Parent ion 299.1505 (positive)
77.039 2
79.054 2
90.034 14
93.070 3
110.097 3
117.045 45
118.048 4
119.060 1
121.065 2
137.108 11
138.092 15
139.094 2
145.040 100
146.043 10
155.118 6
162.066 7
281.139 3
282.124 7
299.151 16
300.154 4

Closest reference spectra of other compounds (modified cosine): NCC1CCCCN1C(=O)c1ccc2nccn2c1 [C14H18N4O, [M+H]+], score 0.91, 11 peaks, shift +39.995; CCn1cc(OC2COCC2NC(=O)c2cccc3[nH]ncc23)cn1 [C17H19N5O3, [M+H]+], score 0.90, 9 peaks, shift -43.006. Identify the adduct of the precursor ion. [M+H]+. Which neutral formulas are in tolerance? C16H18N4O2 (+0.8 ppm), C11H19ClN8 (+3.7 ppm), C10H23ClN4O4 (+8.2 ppm), C11H24FN2O4P (-8.5 ppm), C16H23FO2S (+9.9 ppm); 29 CHNOPSFCl formulas within 10 ppm. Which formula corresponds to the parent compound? C16H18N4O2. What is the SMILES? O=C1CCC(NC(=O)c2cc3cccnc3[nH]2)C(C2CC2)N1. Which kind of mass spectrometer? Bruker timsTOF Pro 2. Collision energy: 20/40/60 eV combined. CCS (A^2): 179.9.
